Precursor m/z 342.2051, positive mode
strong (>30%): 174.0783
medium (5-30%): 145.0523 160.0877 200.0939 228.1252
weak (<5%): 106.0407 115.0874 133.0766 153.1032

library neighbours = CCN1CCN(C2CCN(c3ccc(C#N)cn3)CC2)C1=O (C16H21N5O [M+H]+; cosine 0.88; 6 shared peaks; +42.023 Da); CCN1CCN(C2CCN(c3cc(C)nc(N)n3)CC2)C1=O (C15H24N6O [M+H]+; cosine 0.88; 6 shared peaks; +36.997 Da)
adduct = [M+H]+
formula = C17H23N7O
fragments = 228.1252 C12H14N5+, 200.0939 C10H10N5+, 174.0783 C8H8N5+, 160.0877 C9H10N3+, 153.1032 C8H13N2O+, 145.0523 C7H5N4+, 133.0766 C8H9N2+, 115.0874 C5H11N2O+
smiles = CCN1CCN(C2CCN(c3cncc(-n4cccn4)n3)CC2)C1=O
name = 1-ethyl-3-{1-[6-(1H-pyrazol-1-yl)pyrazin-2-yl]piperidin-4-yl}imidazolidin-2-one
instrument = Bruker timsTOF Pro 2
collision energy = 40 eV
